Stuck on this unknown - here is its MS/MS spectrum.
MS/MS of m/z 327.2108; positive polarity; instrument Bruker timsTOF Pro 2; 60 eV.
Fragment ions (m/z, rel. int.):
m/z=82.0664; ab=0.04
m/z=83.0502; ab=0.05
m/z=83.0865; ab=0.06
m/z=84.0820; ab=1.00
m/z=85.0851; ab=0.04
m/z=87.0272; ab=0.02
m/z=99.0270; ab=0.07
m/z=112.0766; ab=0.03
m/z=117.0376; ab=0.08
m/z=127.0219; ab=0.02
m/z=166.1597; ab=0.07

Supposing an [M+H]+ ion, M works out to 327.2108 - 1.0073 = 326.2035 Da.
Mass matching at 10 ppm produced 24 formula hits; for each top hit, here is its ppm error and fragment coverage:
C17H30N2O2S +2.2 ppm, 97%
C10H27FN8OS +6.9 ppm, 91%
C12H28F2N6S -8.9 ppm, 85%
C15H29F3N2S +9.7 ppm, 85%
Fragment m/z 166.1597 (C11H20N+) is derivable from C17H30N2O2S only; C10H27FN8OS lacks the atoms for it.
best_formula=C17H30N2O2S ppm_error=+2.2 rdbe=4
Product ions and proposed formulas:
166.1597 C11H20N+, loss of C6H11NO2S
117.0376 C5H9OS+, loss of C12H22N2O
99.0270 C5H7S+, loss of C12H24N2O2
84.0820 C5H10N+, loss of C12H21NO2S; tetrahydropyridinium (piperidine type)
83.0865 C6H11+, loss of C11H20N2O2S
Formula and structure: C17H30N2O2S; S1CCC(O)(C(=O)NC2CCCN(C3CCCCC3)C2)CC1
